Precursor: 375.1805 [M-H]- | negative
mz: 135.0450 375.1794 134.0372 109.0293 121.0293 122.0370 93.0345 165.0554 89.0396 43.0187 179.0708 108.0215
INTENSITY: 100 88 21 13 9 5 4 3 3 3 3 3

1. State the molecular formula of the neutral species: C21H28O6
2. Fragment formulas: 165.0554 C9H9O3-; 135.0450 C8H7O2-; 134.0372 C8H6O2-; 122.0370 C7H6O2-; 121.0293 C7H5O2-; 109.0293 C6H5O2-; 93.0345 C6H5O-; 89.0396 C7H5-
3. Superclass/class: Phenylpropanoids and polyketides > Diarylheptanoids > Linear diarylheptanoids
4. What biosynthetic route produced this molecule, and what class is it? Shikimates and Phenylpropanoids / Diarylheptanoids / Linear diarylheptanoids
5. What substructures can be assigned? phenol; alcohol; methoxy; benzene ring
6. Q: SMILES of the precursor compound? C(CC(O)CC(O)CCc1ccc(O)c(OC)c1)c1ccc(O)c(OC)c1
7. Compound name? 1,7-bis(4-hydroxy-3-methoxyphenyl)heptane-3,5-diol
8. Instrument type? Orbitrap ID-X, MSn scans merged into one pseudo-MS2
9. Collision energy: stepped or merged NCE 20/40/45/60
